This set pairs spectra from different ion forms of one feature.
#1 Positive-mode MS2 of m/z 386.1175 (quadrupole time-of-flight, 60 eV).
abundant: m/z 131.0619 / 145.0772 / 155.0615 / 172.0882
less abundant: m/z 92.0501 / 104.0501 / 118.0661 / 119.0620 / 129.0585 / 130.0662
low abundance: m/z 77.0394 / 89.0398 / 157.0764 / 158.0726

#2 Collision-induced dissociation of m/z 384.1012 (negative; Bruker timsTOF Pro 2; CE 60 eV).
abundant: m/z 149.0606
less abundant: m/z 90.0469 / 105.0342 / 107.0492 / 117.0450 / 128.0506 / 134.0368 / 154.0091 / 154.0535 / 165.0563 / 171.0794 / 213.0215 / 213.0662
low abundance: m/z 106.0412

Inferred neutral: 385.1102 from 386.1175 as [M+H]+; 385.1085 from 384.1012 as [M-H]-
What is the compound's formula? C19H19N3O4S. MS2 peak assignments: from the [M-H]- precursor, 213.0215 C9H9O4S-, 149.0606 C9H9O2-, 128.0506 C9H6N-, 107.0492 C7H7O-, 90.0469 C7H6-. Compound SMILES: COC(=O)Cc1ccc(S(=O)(=O)Nc2cc(C)nn2-c2ccccc2)cc1. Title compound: methyl 2-{4-[(3-methyl-1-phenyl-1H-pyrazol-5-yl)sulfamoyl]phenyl}acetate.
